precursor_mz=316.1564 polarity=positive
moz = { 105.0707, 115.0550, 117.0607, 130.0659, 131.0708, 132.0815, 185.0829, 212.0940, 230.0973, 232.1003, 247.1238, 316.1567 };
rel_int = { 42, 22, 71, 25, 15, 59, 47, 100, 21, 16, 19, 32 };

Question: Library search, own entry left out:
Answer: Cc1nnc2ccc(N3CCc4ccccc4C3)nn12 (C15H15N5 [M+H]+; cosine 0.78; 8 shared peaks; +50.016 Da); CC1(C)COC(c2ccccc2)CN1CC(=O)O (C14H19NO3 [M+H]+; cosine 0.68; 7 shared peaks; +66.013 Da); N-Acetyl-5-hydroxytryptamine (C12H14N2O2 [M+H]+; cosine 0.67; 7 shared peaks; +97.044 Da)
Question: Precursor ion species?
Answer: [M+H]+
Question: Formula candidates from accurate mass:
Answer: C19H17N5 (+2.3 ppm), C12H27Cl2N3O2 (+3.5 ppm), C18H22ClN3 (-3.5 ppm), C12H26FNO5S (-7.8 ppm), C16H21N5S (-8.4 ppm); 33 CHNOPSFCl formulas within 10 ppm
Question: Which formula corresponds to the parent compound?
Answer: C19H17N5
Question: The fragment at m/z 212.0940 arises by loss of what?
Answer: C8H8
Question: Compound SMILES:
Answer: Cc1nnc2c3ccccc3c(N3CCc4ccccc4C3)nn12
Question: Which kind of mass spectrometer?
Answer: Bruker timsTOF Pro 2
Question: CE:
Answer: 40 eV
Question: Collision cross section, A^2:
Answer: 175.5
